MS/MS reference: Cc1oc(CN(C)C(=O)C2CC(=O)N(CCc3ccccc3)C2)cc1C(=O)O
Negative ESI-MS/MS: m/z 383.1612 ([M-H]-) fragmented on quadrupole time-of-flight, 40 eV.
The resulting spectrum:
112.0396|15 "C5H6NO2-"
123.0326|7 "C6H5NO2-"
124.0768|44 "C7H10NO-"
138.0556|3 "C7H8NO2-"
141.0669|7 "C6H9N2O2-"
153.0662|6 "C7H9N2O2-"
166.0377|20
181.0620|35
227.0941|4
257.1300|5 "C15H17N2O2-"
270.1007|100 "C15H14N2O3-"
285.1236|42
